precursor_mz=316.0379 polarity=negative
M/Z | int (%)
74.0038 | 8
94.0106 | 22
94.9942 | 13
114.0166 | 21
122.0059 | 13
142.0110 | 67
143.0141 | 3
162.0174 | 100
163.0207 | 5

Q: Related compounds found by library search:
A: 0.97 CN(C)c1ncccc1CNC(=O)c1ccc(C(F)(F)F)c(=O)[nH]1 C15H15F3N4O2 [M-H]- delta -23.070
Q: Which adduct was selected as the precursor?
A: [M-H]-
Q: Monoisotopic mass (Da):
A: 317.0446
Q: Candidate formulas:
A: C13H14F2NO2PS (+0.3 ppm), C12H10F3N3O2S (+1.9 ppm), C8H17FN3O3PS2 (+5.9 ppm); 73 CHNOPSFCl formulas within 10 ppm
Q: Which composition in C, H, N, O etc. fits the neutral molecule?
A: C12H10F3N3O2S
Q: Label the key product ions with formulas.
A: 162.0174 C6H3F3NO-; 142.0110 C6H2F2NO-; 114.0166 C5H2F2N-; 74.0038 C5N-
Q: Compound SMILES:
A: CC(=O)Nc1nc(Cn2cccc(C(F)(F)F)c2=O)cs1
Q: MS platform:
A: Bruker timsTOF Pro 2
Q: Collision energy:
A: 60 eV
Q: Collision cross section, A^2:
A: 168.2
